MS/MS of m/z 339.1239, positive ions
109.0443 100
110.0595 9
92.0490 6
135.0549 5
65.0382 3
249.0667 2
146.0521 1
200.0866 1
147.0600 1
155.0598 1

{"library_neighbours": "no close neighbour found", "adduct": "[M+H]+", "formula": "C18H15FN4O2", "precursor_ion": "C18H16FN4O2+", "fragments": "135.0549 C7H7N2O+, 109.0443 C7H6F+, 92.0490 C6H6N+", "groups": "amide, benzene ring, pyridine, aryl fluoride", "smiles": "Cc1cccc(NC(=O)c2ccc(=O)n(Cc3cccc(F)c3)n2)n1", "instrument": "Orbitrap ID-X", "collision_energy": "60% (normalized)"}
